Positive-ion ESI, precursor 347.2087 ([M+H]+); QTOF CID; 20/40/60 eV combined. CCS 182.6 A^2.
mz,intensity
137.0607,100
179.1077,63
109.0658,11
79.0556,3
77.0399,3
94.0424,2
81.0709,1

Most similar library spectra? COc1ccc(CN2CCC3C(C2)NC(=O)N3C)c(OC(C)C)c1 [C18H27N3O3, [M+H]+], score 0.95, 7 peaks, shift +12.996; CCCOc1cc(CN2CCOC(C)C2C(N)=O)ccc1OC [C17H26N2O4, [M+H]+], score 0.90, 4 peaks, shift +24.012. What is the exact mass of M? 346.2005. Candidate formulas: C18H26N4O3 (+2.7 ppm), C12H27N8O2P (+5.7 ppm), C18H29ClF2N2 (+7.8 ppm); 27 CHNOPSFCl formulas within 10 ppm. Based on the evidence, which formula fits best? C18H26N4O3. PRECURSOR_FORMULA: C18H27N4O3+. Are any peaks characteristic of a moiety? 77.0399 = phenyl. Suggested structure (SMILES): COc1ccc(CN2CCC(O)(Cn3ccnn3)C2)c(OC(C)C)c1.
